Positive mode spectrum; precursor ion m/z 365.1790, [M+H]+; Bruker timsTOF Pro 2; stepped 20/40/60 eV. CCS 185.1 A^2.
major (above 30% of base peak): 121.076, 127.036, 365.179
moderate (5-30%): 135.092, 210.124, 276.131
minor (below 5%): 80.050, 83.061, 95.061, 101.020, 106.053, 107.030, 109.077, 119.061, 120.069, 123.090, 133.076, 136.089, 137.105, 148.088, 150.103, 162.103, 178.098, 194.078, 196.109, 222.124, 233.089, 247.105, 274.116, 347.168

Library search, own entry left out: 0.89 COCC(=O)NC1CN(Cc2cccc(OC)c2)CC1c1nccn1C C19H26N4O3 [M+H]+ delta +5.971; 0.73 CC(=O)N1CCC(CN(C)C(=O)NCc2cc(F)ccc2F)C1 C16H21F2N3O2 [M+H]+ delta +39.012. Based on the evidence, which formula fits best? C18H22F2N4O2. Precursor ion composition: C18H23F2N4O2+. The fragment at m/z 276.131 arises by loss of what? C3H7NO2. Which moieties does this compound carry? amide, methoxy, tertiary amine, benzene ring, pyrrolidine, imidazole, aryl fluoride. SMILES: C(=O)(COC)NC1CN(Cc2ccc(F)cc2F)CC1c1nccn1C.
